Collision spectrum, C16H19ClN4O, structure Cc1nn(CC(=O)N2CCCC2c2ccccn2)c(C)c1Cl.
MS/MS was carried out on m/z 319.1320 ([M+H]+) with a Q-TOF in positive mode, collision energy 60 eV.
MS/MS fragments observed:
LARGE: 80.0499 [C5H6N+],116.0265,117.0577 [C8H7N+],133.0525,134.0600,143.0374 [C6H8ClN2+],147.0921 [C9H11N2+]. MEDIUM: 81.0574 [C5H7N+],92.0499 [C6H6N+],102.0109,105.0575 [C7H7N+],106.0655 [C7H8N+],108.0686 [C6H8N2+],120.0448 [C7H6NO+],120.0813 [C8H10N+],130.0655 [C9H8N+],132.0781,189.1027 [C11H13N2O+].
